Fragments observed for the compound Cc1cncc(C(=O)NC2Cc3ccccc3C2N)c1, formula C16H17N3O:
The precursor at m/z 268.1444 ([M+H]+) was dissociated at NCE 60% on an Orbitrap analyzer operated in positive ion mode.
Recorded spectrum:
strong [30-100%]: 65.0384 92.0492 [C6H6N+] 110.0598 120.0442 [C7H6NO+]
